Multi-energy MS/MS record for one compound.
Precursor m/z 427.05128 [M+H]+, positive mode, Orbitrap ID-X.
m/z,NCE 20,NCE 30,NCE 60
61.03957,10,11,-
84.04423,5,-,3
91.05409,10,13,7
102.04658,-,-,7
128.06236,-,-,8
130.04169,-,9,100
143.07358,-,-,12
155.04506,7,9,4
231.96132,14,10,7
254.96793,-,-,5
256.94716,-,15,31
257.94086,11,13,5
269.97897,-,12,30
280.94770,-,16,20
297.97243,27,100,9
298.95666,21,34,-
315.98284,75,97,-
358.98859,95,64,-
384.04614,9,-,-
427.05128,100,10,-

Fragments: 358.98859 C12H12IN2O3+, 315.98284 C11H11INO2+, 298.95666 C11H8IO2+, 297.97243 C11H9INO+, 280.94770 C11H6IO+, 269.97897 C10H9IN+, 257.94086 C8H5INO+, 231.96132 C7H7IN+
Formula: C17H19IN2O3
Smiles: CC1=C(C(=O)OC2CCCC2)C(c2cccc(I)c2)NC(=O)N1
